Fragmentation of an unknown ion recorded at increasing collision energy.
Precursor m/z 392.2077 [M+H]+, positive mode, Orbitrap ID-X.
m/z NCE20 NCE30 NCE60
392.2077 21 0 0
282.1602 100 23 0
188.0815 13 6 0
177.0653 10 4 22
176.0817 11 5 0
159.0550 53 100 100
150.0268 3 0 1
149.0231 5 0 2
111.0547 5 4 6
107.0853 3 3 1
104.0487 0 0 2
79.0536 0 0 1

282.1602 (C17H20N3O+) rules the low-energy spectrum, and 159.0550 (C9H7N2O+) rules the high-energy one.
FRAGMENTS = 282.1602 C17H20N3O+, 188.0815 C10H10N3O+, 176.0817 C9H10N3O+, 159.0550 C9H7N2O+
FORMULA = C22H25N5O2
SMILES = Cc1cnc(OCC23CCCC2CN(C(=O)c2nn(C)c4ccccc24)C3)nc1
